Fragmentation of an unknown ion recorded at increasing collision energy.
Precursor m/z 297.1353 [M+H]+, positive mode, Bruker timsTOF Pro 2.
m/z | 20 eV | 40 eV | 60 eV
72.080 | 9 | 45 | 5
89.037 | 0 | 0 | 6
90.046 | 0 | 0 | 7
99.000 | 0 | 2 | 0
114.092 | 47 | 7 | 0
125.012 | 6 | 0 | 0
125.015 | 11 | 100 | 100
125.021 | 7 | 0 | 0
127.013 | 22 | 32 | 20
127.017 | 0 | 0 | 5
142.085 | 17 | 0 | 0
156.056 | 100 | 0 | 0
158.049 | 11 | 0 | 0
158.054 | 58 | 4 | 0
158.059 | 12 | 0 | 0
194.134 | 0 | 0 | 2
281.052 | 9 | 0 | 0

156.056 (C8H11ClN+) rules the low-energy spectrum, and 125.015 (C7H6Cl+) rules the high-energy one.
1. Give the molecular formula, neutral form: C15H21ClN2O2
2. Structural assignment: CC(=O)NC(C(=O)N(C)Cc1cccc(Cl)c1)C(C)C
